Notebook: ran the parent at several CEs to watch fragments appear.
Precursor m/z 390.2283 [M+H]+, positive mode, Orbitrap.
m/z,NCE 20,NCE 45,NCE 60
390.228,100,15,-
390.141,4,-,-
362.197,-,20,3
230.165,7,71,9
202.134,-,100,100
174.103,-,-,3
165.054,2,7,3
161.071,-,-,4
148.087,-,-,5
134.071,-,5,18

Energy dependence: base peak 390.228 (C23H28N5O+) at low CE -> 202.134 (C12H16N3+) at high CE.
FORMULA: C23H27N5O
SMILES: Cc1nc2ccccc2c(=O)n1CC1CCN(c2cc(C3CCC3)ncn2)CC1
